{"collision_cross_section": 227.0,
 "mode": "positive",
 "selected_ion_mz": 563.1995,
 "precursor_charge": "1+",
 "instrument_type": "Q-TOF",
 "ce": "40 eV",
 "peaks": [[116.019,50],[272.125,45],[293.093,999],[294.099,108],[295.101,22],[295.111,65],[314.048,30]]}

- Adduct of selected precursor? [2M+Na]+
- So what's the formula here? C12H18N2O3S
- What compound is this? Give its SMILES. O=C1CSCN1CC(=O)N1CCOCC1C1CC1
